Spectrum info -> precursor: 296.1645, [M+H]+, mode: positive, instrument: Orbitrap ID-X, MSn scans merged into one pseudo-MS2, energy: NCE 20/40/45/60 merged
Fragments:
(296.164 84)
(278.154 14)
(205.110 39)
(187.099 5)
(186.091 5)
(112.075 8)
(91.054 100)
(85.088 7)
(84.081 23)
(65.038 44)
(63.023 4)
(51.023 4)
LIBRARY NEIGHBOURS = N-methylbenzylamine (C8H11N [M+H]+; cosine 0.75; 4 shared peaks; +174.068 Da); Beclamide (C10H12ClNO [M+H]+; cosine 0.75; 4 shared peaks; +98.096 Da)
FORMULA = C19H21NO2
FRAGMENTS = 205.110 C12H15NO2+, 91.054 C7H7+, 65.038 C5H5+
DIAGNOSTIC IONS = 91.054 = benzyl/tropylium; 84.081 = tetrahydropyridinium (piperidine type)
GROUPS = ketone; secondary amine; benzene ring; piperidine
SMILES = O=C(c1ccc(OCc2ccccc2)cc1)C1CCNCC1
